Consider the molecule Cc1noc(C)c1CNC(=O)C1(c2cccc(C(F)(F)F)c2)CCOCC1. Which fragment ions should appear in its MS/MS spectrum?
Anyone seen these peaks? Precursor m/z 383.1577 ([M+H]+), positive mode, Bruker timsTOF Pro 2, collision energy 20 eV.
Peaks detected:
ProductMz    intensity    assignment
98.060       62           C5H8NO+
110.060      100          C6H8NO+
199.073      3            C11H10F3+
229.084      60           C12H12F3O+
272.089      2
274.105      4            C13H15F3NO2+
363.151      10           C19H21F2N2O3+
383.158      81           C19H22F3N2O3+
CCS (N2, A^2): 180.0
